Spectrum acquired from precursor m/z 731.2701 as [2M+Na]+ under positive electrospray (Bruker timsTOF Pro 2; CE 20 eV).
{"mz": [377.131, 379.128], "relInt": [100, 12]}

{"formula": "C20H22N2O2S"}
